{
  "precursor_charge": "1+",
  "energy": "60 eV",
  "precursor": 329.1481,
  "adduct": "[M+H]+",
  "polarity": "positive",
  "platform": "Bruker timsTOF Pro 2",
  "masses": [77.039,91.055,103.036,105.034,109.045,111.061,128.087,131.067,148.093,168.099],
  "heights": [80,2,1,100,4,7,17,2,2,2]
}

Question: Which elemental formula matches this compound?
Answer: C16H19F3N2O2
Question: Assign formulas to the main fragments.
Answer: 128.087 C7H11FN+; 105.034 C7H5O+; 77.039 C6H5+
Question: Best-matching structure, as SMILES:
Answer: c1ccc(C(=O)NCC(=O)N2CCC(C(F)(F)F)C2(C)C)cc1
